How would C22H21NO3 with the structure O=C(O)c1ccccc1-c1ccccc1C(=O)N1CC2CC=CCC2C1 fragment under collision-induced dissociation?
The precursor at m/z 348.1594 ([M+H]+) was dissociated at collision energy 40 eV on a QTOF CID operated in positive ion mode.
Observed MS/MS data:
77.039:20
79.055:100
81.071:4
91.055:34
93.070:46
94.068:10
96.045:6
105.070:30
107.086:82
108.045:3
121.065:13
122.097:17
150.092:37
153.070:16
181.065:97
207.045:4
